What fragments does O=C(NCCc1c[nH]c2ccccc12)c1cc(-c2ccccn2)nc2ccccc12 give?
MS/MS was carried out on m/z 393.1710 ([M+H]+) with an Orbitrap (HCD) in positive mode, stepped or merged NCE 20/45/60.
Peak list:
+++ above 30% of base peak	144.0807 205.0760 233.0713 393.1710
++ 5-30%	117.0696 206.0837 207.0917 250.0976 262.0976
+ below 5%	130.0650 143.0728
